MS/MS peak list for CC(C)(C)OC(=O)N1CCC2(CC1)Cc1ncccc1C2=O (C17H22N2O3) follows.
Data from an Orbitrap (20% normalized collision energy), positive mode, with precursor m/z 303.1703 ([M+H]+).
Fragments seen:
+++, >30%: m/z 247.1079, 303.1705
++, 5-30%: m/z 203.1181, 229.0975
